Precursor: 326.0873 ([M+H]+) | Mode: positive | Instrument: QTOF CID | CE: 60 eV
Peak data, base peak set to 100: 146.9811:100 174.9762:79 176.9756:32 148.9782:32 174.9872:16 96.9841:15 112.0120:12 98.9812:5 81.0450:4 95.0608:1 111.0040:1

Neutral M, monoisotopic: 325.0793. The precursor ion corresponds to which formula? C15H15ClF2N3O+. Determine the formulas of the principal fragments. 174.9762 C7H2ClF2O+, 146.9811 C6H2ClF2+, 112.0120 C6H2F2+, 81.0450 C4H5N2+. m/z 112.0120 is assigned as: C6H2F2+. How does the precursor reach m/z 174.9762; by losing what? C8H13N3. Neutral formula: C15H14ClF2N3O. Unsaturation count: 9. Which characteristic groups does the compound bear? amide; benzene ring; piperidine; pyrazole; aryl fluoride; aryl chloride. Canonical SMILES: O=C(c1cc(F)c(F)cc1Cl)N1CCCC(c2ccn[nH]2)C1. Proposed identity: 1-(2-chloro-4,5-difluorobenzoyl)-3-(1H-pyrazol-5-yl)piperidine.
